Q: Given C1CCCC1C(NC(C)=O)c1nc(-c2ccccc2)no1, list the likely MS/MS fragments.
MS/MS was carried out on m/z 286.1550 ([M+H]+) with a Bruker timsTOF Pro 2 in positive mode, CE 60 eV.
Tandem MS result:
(81.0706 100) = C6H9+, (98.0972 93) = C6H12N+, (79.0548 36) = C6H7+, (77.0396 18) = C6H5+, (119.0612 4) = C7H7N2+
